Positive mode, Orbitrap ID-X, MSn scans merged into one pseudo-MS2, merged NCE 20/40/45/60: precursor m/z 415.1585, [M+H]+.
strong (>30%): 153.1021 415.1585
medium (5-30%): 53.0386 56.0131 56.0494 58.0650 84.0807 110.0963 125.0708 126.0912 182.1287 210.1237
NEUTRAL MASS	414.1515
FORMULA	C18H21F3N4O4
DIAGNOSTIC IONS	84.0807 = tetrahydropyridinium (piperidine type)
GROUPS	amide; imide; tertiary amine; urea; benzene ring; piperidine; trifluoromethyl
SMILES	CCN1CCC2(CC1)NC(=O)N(CC(=O)Nc1ccc(OC(F)(F)F)cc1)C2=O
